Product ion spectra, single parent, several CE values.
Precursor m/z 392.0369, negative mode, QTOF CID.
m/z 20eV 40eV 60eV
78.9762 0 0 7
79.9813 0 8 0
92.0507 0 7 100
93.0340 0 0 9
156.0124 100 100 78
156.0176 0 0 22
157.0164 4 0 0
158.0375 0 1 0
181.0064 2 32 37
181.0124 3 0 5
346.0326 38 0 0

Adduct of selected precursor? [M+HCOO]-
Annotated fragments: 346.0326 C15H12N3O3S2-, 156.0124 C6H6NO2S-
Molecular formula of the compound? C15H13N3O3S2
Candidate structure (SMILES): NC(=O)CN(c1nc2ccccc2s1)S(=O)(=O)c1ccccc1
